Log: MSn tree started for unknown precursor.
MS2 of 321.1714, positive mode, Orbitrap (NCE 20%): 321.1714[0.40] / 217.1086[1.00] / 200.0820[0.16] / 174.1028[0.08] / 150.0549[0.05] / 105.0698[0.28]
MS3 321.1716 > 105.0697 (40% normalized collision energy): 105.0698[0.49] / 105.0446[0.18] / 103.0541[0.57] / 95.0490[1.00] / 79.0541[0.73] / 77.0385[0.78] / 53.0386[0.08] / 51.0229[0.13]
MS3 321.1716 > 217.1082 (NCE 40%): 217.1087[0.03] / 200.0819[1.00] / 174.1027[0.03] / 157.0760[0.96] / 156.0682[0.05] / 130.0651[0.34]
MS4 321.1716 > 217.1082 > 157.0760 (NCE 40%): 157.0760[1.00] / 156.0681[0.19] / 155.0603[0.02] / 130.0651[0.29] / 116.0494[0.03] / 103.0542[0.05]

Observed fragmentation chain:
C19H21N4O+ -(C11H12N4O)-> C8H9+
C19H21N4O+ -(C8H8)-> C11H13N4O+ -(CH4N2O)-> C10H9N2+
{"adduct": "[M+H]+", "formula": "C19H20N4O", "smiles": "CC(NC(=O)NCc1ccccc1-n1ccnc1)c1ccccc1"}
